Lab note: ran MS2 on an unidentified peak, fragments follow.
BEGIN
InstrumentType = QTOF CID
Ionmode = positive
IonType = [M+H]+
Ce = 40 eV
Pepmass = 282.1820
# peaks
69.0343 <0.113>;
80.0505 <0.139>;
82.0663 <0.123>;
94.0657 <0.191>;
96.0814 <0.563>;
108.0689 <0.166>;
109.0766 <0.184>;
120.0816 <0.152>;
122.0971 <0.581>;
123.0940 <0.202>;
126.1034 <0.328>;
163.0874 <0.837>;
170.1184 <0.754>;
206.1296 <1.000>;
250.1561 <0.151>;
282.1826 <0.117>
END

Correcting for [M+H]+, the parent compound comes out at 282.1820 - 1.0073 = 281.1747 Da.
11 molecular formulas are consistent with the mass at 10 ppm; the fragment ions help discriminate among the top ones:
C14H23N3O3 +2.8 ppm, 89%
C12H25F2N3S +3.6 ppm, 16%
C12H20FN7 -6.0 ppm, 39%
C8H24N7O2P +6.5 ppm, 59%
Record: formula C14H23N3O3; mass accuracy +2.8 ppm; RDBE 5; chosen by fragment support.
What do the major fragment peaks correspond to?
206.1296 C11H16N3O+, loss of C3H8O2
170.1184 C9H16NO2+, loss of C5H8N2O
163.0874 C9H11N2O+, loss of C5H13NO2
122.0971 C8H12N+, loss of C6H12N2O3
96.0814 C6H10N+, loss of C8H14N2O3
So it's COCC(O)CN1CCC(c2noc(C3CC3)n2)CC1, which fits C14H23N3O3.
